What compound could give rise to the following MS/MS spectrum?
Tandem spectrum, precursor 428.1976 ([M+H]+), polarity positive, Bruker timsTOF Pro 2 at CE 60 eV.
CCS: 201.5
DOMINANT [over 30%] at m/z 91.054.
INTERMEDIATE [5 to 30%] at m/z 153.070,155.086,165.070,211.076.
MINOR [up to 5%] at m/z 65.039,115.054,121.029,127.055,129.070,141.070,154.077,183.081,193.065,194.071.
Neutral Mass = 427.1896
Formula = C26H25N3O3
Rdbe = 16
Groups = amide; benzene ring; piperidine; imidazole
Smiles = c1ccccc1COc1cccc(C(=O)N2CCC(n3c(=O)[nH]c4ccccc43)CC2)c1
